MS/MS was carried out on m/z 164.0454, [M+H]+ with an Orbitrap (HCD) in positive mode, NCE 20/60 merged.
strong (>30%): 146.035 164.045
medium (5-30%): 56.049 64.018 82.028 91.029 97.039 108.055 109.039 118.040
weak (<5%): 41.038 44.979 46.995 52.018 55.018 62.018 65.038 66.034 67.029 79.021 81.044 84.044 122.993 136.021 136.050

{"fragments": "146.035 C7H4N3O+; 136.050 C6H6N3O+; 118.040 C6H4N3+", "formula": "C7H5N3O2", "smiles": "c1(C(=O)O)cnn2cccnc12"}
